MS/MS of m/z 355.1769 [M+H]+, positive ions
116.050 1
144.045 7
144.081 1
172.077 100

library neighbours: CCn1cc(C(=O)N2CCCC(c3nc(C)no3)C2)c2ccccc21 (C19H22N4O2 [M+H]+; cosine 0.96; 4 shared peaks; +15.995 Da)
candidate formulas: C19H22N4O3 (+1.2 ppm), C14H23ClN8O (+3.6 ppm), C12H19FN10O2 (+5.6 ppm); 53 CHNOPSFCl formulas within 10 ppm
formula: C19H22N4O3
fragments: 172.077 C11H10NO+, 144.045 C9H6NO+
smiles: CCn1cc(C(=O)N2CC(C)OC(c3nnc(C)o3)C2)c2ccccc21
instrument: Bruker timsTOF Pro 2
collision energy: 40 eV
ccs: 183.1
